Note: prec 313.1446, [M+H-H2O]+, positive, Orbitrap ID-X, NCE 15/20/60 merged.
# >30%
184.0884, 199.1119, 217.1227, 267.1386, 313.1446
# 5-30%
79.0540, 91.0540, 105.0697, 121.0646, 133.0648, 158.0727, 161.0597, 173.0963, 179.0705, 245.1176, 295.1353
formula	C19H22O5
np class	Terpenoids / Diterpenoids
smiles	C1CC(C)C2(CC(c3ccoc3)OC2=O)C2CC(=O)C=C(C)C12O
name	5'-(furan-3-yl)-4a-hydroxy-4,7-dimethylspiro[5,6,7,8a-tetrahydro-1H-naphthalene-8,3'-oxolane]-2,2'-dione
reported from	Croton schiedeanus
